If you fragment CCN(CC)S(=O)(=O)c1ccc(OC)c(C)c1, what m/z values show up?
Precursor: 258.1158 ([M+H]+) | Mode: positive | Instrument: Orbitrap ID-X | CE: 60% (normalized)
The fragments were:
91.0539   1.00, 95.0489   0.24, 65.0383   0.13, 106.0411   0.11
109.0645   0.11, 72.0805   0.08, 105.0332   0.07, 78.0461   0.06
77.0383   0.06, 137.0595   0.05, 44.0494   0.04, 58.0649   0.03
139.0752   0.03
